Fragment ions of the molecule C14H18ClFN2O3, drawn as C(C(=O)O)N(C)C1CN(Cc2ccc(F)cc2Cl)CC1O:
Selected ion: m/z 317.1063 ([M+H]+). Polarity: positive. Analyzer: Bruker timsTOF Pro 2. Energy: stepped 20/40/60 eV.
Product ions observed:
MZ|I(rel)|Ion
317.1069|56|C14H19ClFN2O3+
228.0592|14|C11H12ClFNO+
210.0488|3|C11H10ClFN+
143.0069|100|C7H5ClF+
108.0373|3|C7H5F+
107.0298|6|C7H4F+
